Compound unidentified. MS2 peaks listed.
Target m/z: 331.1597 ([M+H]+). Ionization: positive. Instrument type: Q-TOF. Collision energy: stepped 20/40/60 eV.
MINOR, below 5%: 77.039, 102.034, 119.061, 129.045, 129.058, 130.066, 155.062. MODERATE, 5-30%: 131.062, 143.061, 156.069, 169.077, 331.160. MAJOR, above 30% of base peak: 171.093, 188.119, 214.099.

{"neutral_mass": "330.1514", "precursor_ion": "C17H23N4OS+", "fragments": "214.099 C12H12N3O+, 188.119 C11H14N3+, 171.093 C11H11N2+, 169.077 C11H9N2+, 156.069 C10H8N2+", "formula": "C17H22N4OS", "rdbe": "9", "groups": "urea; thioether; benzene ring; imidazole", "smiles": "C(=O)(NCc1nc2ccccc2n1C1CC1)NCC1(SC)CC1"}
